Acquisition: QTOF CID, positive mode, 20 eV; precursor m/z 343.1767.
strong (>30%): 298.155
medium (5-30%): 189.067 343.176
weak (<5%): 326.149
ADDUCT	[M+H]+
NEUTRAL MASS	342.1692
CANDIDATE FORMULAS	C9H24FN8O3P (+0.4 ppm), C18H22N4O3 (+0.7 ppm), C15H29ClF2N2S (-4.0 ppm), C16H27N2O4P (-4.2 ppm), C14H18N10O (+8.5 ppm); 49 CHNOPSFCl formulas within 10 ppm
FORMULA	C18H22N4O3
NEUTRAL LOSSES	H3N (ammonia) to 326.149; CH3NO (formamide (or NH3 + CO)) to 298.155
SMILES	NC(=O)C1C2CCCC2CN1C(=O)c1ccnc(NC(=O)C2CC2)c1
